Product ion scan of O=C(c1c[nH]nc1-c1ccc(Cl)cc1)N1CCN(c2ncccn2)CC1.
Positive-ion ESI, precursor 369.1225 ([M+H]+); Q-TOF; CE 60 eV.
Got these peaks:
DOMINANT [over 30%] | 122.0716 [C6H8N3+] 178.0057 205.0163 [C10H6ClN2O+] 150.0108
INTERMEDIATE [5 to 30%] | 111.0003 [C6H4Cl+] 95.0608 [C5H7N2+] 142.0532 [C9H6N2+] 80.0499 [C5H6N+] 122.9997 148.0870 [C8H10N3+]
MINOR [up to 5%] | 149.0160 163.9911
